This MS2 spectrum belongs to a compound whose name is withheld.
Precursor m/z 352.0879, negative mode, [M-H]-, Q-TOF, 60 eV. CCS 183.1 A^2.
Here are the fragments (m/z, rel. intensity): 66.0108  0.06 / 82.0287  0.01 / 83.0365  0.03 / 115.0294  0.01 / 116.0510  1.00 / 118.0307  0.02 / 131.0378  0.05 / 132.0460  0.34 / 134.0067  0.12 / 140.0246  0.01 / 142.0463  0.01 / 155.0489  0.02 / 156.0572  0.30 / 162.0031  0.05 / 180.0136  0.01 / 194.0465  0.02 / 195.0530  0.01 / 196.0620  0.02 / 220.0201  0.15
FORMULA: C17H15N5O2S
NAME: N-(4-benzyl-4H-1,2,4-triazol-3-yl)-4-cyano-2-methylbenzene-1-sulfonamide
SMILES: Cc1cc(C#N)ccc1S(=O)(=O)Nc1nncn1Cc1ccccc1
